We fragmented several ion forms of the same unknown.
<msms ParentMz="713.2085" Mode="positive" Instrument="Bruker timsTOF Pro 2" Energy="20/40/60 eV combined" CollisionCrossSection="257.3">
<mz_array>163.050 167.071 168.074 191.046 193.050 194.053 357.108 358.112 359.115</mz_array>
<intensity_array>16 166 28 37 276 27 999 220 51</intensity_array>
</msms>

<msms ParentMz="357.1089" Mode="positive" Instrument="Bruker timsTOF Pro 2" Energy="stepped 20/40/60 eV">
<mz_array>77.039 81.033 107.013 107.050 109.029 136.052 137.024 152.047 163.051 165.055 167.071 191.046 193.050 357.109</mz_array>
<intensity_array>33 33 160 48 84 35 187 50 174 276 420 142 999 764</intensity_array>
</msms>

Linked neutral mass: 356.1006 from 713.2085 as [2M+H]+; 356.1016 from 357.1089 as [M+H]+
1. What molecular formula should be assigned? C18H16N2O6
2. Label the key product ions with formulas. from the [2M+H]+ precursor, 357.108 C18H17N2O6+; 191.046 C9H7N2O3+; 167.071 C9H11O3+
3. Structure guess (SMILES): COc1cc(C(=O)Nc2ccc3c(c2)oc(=O)n3C)cc2c1OCCO2
4. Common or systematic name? 8-methoxy-N-(3-methyl-2-oxo-2,3-dihydro-1,3-benzoxazol-6-yl)-2,3-dihydro-1,4-benzodioxine-6-carboxamide
